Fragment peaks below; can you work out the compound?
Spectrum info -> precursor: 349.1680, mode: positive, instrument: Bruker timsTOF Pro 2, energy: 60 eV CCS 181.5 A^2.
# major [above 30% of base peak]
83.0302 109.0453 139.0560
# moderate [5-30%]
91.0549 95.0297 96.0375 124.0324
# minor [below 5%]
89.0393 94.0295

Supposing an [M+H]+ ion, M works out to 349.1680 - 1.0073 = 348.1607 Da.
58 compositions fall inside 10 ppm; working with C17H21FN4O3 (+2.7 ppm; RDBE 9).
Candidate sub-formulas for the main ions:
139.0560 C8H8FO+, loss of C9H14N4O2
109.0453 C7H6F+, loss of C10H16N4O3; fluorobenzyl
96.0375 C6H5F+, loss of C11H17N4O3
95.0297 C6H4F+, loss of C11H18N4O3
83.0302 C5H4F+, loss of C12H18N4O3
Match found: C17H21FN4O3 / COc1ccc(F)c(CN2CCC(NC(C)=O)(c3nc(C)no3)C2)c1
